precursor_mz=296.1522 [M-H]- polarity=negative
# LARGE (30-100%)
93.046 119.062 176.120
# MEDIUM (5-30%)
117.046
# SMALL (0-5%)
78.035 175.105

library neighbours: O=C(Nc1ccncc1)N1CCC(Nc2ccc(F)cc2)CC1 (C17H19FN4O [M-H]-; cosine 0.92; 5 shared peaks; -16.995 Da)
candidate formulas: C16H19N5O (+1.7 ppm), C16H27NS2 (+3.3 ppm), C10H21F2N5O3 (-6.0 ppm), C13H25F2NO2S (+7.0 ppm), C9H24N5O4P (+9.7 ppm); 20 CHNOPSFCl formulas within 10 ppm
formula: C16H19N5O
smiles: O=C(Nc1ccncc1)N1CCC(Nc2cccnc2)CC1
instrument: Bruker timsTOF Pro 2
collision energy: 40 eV
ccs: 178.8
